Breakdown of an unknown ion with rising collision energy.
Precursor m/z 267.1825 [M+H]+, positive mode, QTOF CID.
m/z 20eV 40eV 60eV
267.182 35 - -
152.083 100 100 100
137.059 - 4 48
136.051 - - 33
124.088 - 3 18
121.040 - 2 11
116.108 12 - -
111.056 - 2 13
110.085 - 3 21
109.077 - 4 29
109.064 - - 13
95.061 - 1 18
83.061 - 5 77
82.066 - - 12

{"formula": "C13H22N4O2", "smiles": "Cc1nn(C)c(C)c1NC(=O)N(C)CC1(O)CCC1"}
